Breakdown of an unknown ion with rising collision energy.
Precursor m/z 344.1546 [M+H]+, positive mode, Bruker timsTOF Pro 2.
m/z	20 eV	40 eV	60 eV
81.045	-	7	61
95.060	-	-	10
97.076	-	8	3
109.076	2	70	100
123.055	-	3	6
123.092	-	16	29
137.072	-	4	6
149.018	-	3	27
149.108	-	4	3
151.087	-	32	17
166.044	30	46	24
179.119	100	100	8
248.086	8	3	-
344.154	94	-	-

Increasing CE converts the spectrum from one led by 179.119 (C10H15N2O+) to one led by 109.076 (C6H9N2+).
{"formula": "C17H21N5OS", "smiles": "CCn1cc(C2OCCCC2Nc2ncnc3sc(C)cc23)cn1"}
